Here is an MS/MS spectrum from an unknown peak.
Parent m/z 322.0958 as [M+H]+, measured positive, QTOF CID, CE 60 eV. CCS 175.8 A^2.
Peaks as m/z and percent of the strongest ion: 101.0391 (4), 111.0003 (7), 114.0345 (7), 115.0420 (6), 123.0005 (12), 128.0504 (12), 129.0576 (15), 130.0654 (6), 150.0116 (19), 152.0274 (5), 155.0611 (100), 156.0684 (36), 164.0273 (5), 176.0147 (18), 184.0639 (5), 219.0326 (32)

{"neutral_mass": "321.0880", "precursor_ion": "C15H17ClN3O3+", "fragments": "219.0326 C11H8ClN2O+; 156.0684 C10H8N2+; 155.0611 C10H7N2+", "formula": "C15H16ClN3O3", "rdbe": "9", "groups": "carboxylic acid; amide; benzene ring; pyrazole; aryl chloride", "smiles": "CCC(NC(=O)c1cc(C)n(-c2ccccc2Cl)n1)C(=O)O"}
